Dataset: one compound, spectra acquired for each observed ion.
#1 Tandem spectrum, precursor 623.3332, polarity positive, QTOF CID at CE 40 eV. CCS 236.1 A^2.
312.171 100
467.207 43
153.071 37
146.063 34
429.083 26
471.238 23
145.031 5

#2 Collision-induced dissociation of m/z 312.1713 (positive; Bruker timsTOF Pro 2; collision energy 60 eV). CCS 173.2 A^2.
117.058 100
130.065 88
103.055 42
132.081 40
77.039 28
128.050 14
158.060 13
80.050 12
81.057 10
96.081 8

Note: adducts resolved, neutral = 311.1630 from 623.3332 as [2M+H]+; 311.1640 from 312.1713 as [M+H]+.
Q: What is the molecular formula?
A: C18H21N3O2
Q: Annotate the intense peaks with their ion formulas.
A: from the [2M+H]+ precursor, 312.171 C18H22N3O2+
Q: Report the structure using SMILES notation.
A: Cc1noc(C)c1C(C)CNC(=O)c1cc2c(C)cccn2c1
